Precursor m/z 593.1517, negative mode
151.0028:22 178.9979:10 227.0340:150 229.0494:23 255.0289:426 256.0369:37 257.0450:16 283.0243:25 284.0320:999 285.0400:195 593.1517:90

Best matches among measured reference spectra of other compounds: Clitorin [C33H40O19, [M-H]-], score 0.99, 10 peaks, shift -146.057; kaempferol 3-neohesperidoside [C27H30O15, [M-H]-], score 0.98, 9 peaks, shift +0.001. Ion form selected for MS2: [M-H]-. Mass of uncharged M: 594.1585. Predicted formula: C27H30O15. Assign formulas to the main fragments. 285.0400 C15H9O6-; 284.0320 C15H8O6-; 256.0369 C14H8O5-; 255.0289 C14H7O5-. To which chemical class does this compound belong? Phenylpropanoids and polyketides / Flavonoids. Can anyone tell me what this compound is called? Kaempferol-3-O-glucosyl(1-2)rhamnoside. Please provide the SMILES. CC1OC(Oc2c(-c3ccc(O)cc3)oc3cc(O)cc(O)c3c2=O)C(OC2OC(CO)C(O)C(O)C2O)C(O)C1O. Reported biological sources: Ginkgo biloba. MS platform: Orbitrap ID-X. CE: stepped or merged NCE 20/45/60.
